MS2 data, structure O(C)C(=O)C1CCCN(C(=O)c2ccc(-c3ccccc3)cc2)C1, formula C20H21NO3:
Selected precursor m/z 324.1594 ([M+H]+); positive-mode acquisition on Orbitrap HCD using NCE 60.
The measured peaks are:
91.054 [3%] "C7H7+"
152.063 [19%] "C12H8+"
153.070 [71%] "C12H9+"
171.081 [6%] "C12H11O+"
181.066 [100%] "C13H9O+"
